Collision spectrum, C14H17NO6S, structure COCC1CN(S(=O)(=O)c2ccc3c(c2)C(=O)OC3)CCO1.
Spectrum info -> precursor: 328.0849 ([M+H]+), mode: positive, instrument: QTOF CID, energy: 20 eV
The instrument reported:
(98.060,123);(99.068,31);(133.029,29);(196.991,96);(240.033,999);(270.044,509);(296.058,277);(328.085,231)
CCS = 168.5
